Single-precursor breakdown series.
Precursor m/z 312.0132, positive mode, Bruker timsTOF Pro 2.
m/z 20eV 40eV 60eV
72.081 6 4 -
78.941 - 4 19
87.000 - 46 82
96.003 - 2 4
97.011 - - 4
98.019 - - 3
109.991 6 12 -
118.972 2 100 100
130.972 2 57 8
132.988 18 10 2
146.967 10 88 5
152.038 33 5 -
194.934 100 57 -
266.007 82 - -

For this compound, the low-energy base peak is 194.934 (C5H4ClO2S2+) and the high-energy base peak is 118.972 (C4H4ClS+).
Precursor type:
[M+H]+
Formula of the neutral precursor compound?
C10H14ClNO4S2
What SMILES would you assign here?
CCCN(CC(=O)O)S(=O)(=O)c1cc(C)c(Cl)s1
Identified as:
2-(N-propyl-5-chloro-4-methylthiophene-2-sulfonamido)acetic acid
